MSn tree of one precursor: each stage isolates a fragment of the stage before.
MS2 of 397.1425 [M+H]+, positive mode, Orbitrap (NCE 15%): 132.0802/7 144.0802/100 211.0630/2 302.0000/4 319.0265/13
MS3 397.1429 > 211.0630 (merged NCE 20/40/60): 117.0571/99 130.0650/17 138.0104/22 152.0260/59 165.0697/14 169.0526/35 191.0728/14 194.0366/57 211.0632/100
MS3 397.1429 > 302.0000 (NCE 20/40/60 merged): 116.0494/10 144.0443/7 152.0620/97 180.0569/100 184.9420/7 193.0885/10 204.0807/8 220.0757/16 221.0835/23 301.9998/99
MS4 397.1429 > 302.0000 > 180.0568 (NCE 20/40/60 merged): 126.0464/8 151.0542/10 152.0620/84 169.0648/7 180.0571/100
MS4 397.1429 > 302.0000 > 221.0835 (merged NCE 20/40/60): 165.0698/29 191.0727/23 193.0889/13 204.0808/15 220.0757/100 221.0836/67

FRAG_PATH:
C21H22ClN4O2+ -(C11H10N2O)-> C10H12ClN2O+
{"formula": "C21H21ClN4O2", "smiles": "Cc1cc2cc(CNC(=O)NC3CC(=O)N(c4ccc(Cl)cc4)C3)ccc2[nH]1"}
